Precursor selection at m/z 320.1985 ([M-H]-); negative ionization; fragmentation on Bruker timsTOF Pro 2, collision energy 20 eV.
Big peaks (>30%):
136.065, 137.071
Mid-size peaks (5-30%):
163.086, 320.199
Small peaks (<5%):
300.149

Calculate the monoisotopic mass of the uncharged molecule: 321.2052
Candidate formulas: C17H27N3O3 (+1.7 ppm), C14H28FN3O4 (-1.9 ppm), C11H28N7O2P (+4.9 ppm), C17H30ClF2N (+7.1 ppm); 15 CHNOPSFCl formulas within 10 ppm
What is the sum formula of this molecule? C17H27N3O3
Top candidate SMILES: Cc1n[nH]c(C)c1C1COCCN1C(=O)COC1CCCCC1
